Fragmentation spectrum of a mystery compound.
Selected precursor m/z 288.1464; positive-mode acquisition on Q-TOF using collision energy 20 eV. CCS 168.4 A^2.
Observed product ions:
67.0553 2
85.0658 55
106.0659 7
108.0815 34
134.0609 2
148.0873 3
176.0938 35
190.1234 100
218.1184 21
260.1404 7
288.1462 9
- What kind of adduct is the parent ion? [M+H]+
- What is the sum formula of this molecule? C14H17N5O2
- Candidate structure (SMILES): CC1CCC(C(=O)Nc2cccc(Cc3nn[nH]n3)c2)O1
- Structure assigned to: rac-(2R,5R)-5-methyl-N-{3-[(2H-1,2,3,4-tetrazol-5-yl)methyl]phenyl}oxolane-2-carboxamide
